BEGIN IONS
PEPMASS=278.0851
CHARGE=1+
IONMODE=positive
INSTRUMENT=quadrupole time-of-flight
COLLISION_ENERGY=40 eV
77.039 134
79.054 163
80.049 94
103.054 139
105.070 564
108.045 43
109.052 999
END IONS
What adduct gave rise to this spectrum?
[M+H]+
Neutral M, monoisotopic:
277.0773
Elemental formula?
C14H15NO3S
Identify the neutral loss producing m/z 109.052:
C8H9O2S
Output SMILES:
Cc1ccc(S(=O)(=O)Nc2ccccc2O)c(C)c1
